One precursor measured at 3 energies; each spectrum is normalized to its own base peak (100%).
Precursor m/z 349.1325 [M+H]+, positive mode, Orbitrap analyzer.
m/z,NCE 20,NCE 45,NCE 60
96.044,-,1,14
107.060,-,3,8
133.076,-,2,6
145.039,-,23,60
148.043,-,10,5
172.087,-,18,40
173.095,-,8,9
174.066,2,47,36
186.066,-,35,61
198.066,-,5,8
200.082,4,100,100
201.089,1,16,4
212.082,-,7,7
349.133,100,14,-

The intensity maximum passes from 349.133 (C16H21N4O3S+) at low energy to 200.082 (C11H10N3O+) at high energy.
Formula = C16H20N4O3S
Smiles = C1C(CN(C)S(=O)(=O)C2CC2)CN1c1cc(=O)n2ccccc2n1
